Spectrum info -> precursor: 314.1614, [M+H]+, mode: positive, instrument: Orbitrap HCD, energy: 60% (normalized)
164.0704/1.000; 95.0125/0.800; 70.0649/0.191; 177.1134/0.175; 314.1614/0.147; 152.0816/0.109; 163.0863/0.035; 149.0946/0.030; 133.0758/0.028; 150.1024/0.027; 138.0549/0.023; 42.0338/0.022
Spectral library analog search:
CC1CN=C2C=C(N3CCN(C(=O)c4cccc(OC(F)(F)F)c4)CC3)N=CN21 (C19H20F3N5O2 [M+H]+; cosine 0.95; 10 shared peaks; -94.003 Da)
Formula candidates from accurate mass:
C16H19N5O2 (+0.8 ppm), C12H24FNO7 (+1.4 ppm), C13H20FN5O3 (-2.9 ppm), C14H24N3O3P (-4.5 ppm), C11H19F4N5O (+5.0 ppm); 12 CHNOPSFCl formulas within 5 ppm
Give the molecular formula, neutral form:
C16H19N5O2
Report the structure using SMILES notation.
CC1CN=C2C=C(N3CCN(C(=O)c4ccco4)CC3)N=CN21
Name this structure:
1-(FURAN-2-CARBONYL)-4-{3-METHYL-2H,3H-IMIDAZO[1,2-C]PYRIMIDIN-7-YL}PIPERAZINE
